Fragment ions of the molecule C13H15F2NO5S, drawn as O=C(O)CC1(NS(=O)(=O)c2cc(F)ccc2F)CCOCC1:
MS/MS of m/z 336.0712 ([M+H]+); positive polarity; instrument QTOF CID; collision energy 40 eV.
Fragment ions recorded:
79.055 13 = C6H7+; 109.047 100; 113.061 14 = C6H9O2+; 121.047 17; 123.060 43; 123.065 10; 135.061 29; 135.065 13; 136.063 20; 148.069 20; 149.075 23; 162.085 49; 163.092 69; 163.099 11; 176.985 12; 177.097 24; 190.101 8; 203.113 25; 215.100 16
